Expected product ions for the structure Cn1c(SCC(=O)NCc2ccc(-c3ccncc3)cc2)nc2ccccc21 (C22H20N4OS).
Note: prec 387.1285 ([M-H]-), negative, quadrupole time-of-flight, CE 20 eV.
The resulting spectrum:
Mass = 146.0763,147.0541,163.0329,240.0479,313.1460,353.1450
norm. int. = 7,7,100,6,18,16
assignment = -,-,C8H7N2S-,C14H10NOS-,-,-
CCS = 198.7
